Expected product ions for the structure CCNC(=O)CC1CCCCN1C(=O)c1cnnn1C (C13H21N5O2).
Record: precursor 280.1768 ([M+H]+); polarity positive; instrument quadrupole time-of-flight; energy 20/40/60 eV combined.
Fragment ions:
193.1090 100 C9H13N4O+
235.1197 40 C11H15N4O2+
84.0815 24 C5H10N+
137.1078 21 C8H13N2+
110.0355 14 C4H4N3O+
280.1772 11 C13H22N5O2+
82.0404 7 C3H4N3+
169.0976 5 C8H13N2O2+
141.1026 4 C7H13N2O+
82.0293 4 C4H4NO+
108.0811 4 C7H10N+
252.1714 3
124.0763 3 C7H10NO+
165.1025 3 C9H13N2O+
181.1340 2 C10H17N2O+
81.0705 2 C6H9+
94.0660 2 C6H8N+
